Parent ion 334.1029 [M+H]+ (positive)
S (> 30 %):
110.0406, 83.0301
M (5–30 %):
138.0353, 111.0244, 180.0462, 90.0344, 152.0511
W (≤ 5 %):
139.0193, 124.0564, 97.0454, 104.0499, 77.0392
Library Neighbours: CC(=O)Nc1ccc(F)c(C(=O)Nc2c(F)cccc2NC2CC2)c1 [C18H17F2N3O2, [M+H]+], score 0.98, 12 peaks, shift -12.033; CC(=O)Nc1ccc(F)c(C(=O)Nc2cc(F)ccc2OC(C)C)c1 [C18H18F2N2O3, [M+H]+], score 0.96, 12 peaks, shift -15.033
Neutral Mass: 333.0947
Formula: C16H16FN3O2S
Fragments: 180.0462 C9H7FNO2+; 152.0511 C8H7FNO+; 138.0353 C7H5FNO+; 124.0564 C7H7FN+; 110.0406 C6H5FN+; 97.0454 C6H6F+; 90.0344 C6H4N+
Smiles: CC(=O)Nc1ccc(F)c(C(=O)N(c2nc(C)cs2)C2CC2)c1
Instrument: Bruker timsTOF Pro 2
Collision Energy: 60 eV
